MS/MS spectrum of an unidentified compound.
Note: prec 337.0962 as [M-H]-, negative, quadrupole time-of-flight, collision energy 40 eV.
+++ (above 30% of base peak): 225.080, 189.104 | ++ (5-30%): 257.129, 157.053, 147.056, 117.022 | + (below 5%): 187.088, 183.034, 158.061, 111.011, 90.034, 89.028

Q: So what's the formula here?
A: C16H19ClN2O4
Q: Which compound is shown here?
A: rac-(1R,2R)-2-({2-chloro-5-[methyl(propan-2-yl)carbamoyl]phenyl}carbamoyl)cyclopropane-1-carboxylic acid
Q: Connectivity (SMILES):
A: CC(C)N(C)C(=O)c1ccc(Cl)c(NC(=O)C2CC2C(=O)O)c1
